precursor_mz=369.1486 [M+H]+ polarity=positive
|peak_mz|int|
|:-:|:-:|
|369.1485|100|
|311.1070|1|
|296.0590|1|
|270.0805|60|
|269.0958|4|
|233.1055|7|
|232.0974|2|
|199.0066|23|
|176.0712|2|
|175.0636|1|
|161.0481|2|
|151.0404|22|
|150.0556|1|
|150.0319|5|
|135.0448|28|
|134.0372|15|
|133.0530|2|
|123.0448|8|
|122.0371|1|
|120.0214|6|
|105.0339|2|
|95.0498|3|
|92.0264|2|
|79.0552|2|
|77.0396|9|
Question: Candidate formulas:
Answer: C17H24N2O5S (+2.0 ppm), C10H18F6N6O2 (+4.8 ppm), C19H22F2O5 (-6.0 ppm), C22H24O3S (-8.9 ppm); 98 CHNOPSFCl formulas within 10 ppm
Question: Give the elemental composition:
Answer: C17H24N2O5S
Question: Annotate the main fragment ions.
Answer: 270.0805 C12H16NO4S+; 269.0958 C12H17N2O3S+; 199.0066 C8H7O4S+; 135.0448 C8H7O2+; 134.0372 C8H6O2+; 95.0498 C6H7O+; 77.0396 C6H5+
Question: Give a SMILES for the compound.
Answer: CCN(CC)S(=O)(=O)c1ccc(OC)c(C(=O)N2C3COCC2C3)c1
Question: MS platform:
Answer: Bruker timsTOF Pro 2
Question: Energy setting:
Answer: stepped 20/40/60 eV
Question: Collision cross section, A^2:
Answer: 185.2
